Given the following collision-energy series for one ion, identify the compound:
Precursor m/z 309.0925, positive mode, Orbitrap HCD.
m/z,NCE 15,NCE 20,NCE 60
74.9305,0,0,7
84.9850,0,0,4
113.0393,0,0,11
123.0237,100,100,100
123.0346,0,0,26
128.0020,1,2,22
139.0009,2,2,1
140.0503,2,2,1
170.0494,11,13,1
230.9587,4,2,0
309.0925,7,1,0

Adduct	[M+H]+
Fragments	170.0494 C5H8N5S+, 128.0020 C2H2N5S+, 123.0237 C7H4FO+
Formula	C12H13FN6OS
Smiles	CCCn1nnc(NC(=S)NC(=O)c2ccc(F)cc2)n1
